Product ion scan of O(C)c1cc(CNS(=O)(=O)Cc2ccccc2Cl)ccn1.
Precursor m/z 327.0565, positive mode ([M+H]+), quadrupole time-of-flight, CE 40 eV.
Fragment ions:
Large (>30%) | 109.0539,137.0716 [C7H9N2O+]
Medium (5-30%) | 105.0456 [C6H5N2+],123.0560 [C6H7N2O+],185.0389
Small (<5%) | 95.0613 [C5H7N2+],108.0689 [C6H8N2+],125.0165 [C5H5N2S+]
